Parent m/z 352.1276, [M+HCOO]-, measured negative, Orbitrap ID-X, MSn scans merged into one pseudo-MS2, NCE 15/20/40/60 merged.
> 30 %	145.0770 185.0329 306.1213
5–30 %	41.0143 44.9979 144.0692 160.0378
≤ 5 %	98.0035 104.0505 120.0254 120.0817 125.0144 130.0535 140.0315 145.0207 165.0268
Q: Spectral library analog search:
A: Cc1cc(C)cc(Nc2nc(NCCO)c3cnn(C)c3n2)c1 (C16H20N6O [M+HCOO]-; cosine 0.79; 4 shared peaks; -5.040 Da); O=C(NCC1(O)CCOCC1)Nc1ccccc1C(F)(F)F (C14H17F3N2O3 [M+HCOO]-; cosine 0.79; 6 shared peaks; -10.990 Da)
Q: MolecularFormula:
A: C16H16F3N3
Q: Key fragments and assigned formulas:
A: 306.1213 C16H15F3N3-; 185.0329 C8H4F3N2-; 165.0268 C8H3F2N2-; 145.0770 C9H9N2-; 145.0207 C8H2FN2-; 144.0692 C9H8N2-; 41.0143 CHN2-
Q: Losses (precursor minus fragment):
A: CH2O2 (formic acid from the adduct) to 306.1213
Q: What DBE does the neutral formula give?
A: 9
Q: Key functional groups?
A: aniline nitrogen, guanidine, benzene ring, trifluoromethyl
Q: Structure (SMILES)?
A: Cc1cc(C)cc(NC(N)=Nc2ccccc2C(F)(F)F)c1
Q: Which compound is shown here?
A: 1A-116
